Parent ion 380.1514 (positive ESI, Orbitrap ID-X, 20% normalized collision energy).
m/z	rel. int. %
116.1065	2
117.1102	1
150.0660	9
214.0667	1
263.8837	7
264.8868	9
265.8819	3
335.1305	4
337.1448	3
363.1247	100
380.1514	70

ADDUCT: [M+H]+
NEUTRAL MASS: 379.1445
CANDIDATE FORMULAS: C16H23F2NO7 (-0.4 ppm), C20H26FNOS2 (+0.4 ppm), C20H18FN5O2 (-0.9 ppm), C19H22FNO6 (+2.7 ppm); 47 CHNOPSFCl formulas within 5 ppm
FORMULA: C20H18FN5O2
FRAGMENTS: 363.1247 C20H16FN4O2+, 335.1305 C19H16FN4O+, 150.0660 C7H8N3O+
NAME: NVP-HSP990
SMILES: COc1cccc(-c2cc(F)ccc2C2Cc3nc(N)nc(C)c3C(=O)N2)n1
